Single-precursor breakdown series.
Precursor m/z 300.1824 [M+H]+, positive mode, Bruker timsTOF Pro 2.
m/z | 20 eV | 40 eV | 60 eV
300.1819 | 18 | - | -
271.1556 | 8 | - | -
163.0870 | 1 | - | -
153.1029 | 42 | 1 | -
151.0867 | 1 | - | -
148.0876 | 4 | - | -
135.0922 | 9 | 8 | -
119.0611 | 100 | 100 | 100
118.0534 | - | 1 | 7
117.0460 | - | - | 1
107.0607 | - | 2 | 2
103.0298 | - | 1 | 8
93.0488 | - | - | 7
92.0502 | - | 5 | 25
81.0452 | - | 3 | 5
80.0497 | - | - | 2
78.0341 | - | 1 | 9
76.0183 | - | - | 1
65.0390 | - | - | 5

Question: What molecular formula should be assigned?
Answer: C16H21N5O
Question: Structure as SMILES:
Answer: Cn1cc(CNCC2CCCOC2c2ccn[nH]2)cc1C#N
Question: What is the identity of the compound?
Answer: 1-methyl-4-[({[(2R,3S)-2-(1H-pyrazol-5-yl)oxan-3-yl]methyl}amino)methyl]-1H-pyrrole-2-carbonitrile
